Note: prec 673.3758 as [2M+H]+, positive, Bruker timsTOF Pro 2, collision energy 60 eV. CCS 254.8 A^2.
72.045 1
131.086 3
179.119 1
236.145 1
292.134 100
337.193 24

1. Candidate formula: C21H24N2O2
2. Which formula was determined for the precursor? C42H49N4O4+
3. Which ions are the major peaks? 337.193 C21H25N2O2+; 292.134 C19H18NO2+; 131.086 C10H11+
4. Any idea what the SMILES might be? Cc1ccc(C(=O)N(C)C)cc1NC(=O)C1CCCc2ccccc21
5. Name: N-[5-(dimethylcarbamoyl)-2-methylphenyl]-1,2,3,4-tetrahydronaphthalene-1-carboxamide
